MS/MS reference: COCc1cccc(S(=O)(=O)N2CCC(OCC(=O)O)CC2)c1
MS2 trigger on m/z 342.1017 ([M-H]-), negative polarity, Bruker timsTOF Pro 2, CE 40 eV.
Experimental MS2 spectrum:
```
200.0388 : 100 [C8H10NO3S-]
185.0280 : 38 [C8H9O3S-]
136.0763 : 16
284.0966 : 11 [C13H18NO4S-]
75.0094 : 9 [C2H3O3-]
121.0654 : 8 [C8H9O-]
268.1028 : 5 [C13H18NO3S-]
168.9967 : 3 [C7H5O3S-]
298.1140 : 3 [C14H20NO4S-]
71.0507 : 3 [C4H7O-]
```
